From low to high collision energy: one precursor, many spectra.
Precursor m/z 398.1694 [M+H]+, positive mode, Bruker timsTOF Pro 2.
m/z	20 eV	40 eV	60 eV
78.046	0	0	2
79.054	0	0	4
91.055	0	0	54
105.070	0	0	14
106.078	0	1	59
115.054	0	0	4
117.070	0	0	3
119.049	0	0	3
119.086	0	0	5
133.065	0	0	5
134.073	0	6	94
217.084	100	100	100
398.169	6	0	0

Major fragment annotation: 217.084 C11H12F3O+; 105.070 C8H9+; 91.055 C7H7+. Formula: C19H22F3N3O3. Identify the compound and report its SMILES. O=C(c1nc(C)c(C)[nH]c1=O)N(C)Cc1cc(C)c(OCC(F)(F)F)c(C)c1.
